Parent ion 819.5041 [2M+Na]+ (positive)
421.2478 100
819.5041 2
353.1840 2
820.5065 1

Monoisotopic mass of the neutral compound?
398.2569
Candidate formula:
C24H34N2O3
What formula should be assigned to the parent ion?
C48H68N4NaO6+
Canonical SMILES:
CCCC(=O)NC1CCCN(C(=O)C2(c3ccc(OC)cc3)CC3(CCC3)C2)C1
Instrument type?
Bruker timsTOF Pro 2
CE:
20/40/60 eV combined
CCS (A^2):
288.6
